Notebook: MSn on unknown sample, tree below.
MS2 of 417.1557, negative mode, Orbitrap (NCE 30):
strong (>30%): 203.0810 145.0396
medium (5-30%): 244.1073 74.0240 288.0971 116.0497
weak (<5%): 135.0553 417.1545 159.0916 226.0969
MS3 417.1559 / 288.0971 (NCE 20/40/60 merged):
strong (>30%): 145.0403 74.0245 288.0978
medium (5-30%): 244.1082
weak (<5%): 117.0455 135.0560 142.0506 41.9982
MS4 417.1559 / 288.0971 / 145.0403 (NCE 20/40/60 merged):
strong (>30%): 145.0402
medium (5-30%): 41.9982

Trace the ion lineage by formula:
C23H21N4O4-, minus C9H7N gives C14H14N3O4-, minus C6H9NO3 gives C8H5N2O-
The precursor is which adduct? [M-H]-
Neutral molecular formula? C23H22N4O4
Chemical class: Organic acids and derivatives / Carboxylic acids and derivatives
Structure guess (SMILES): O=C(CCCn1cnc2ccccc2c1=O)NC(Cc1c[nH]c2ccccc12)C(=O)O
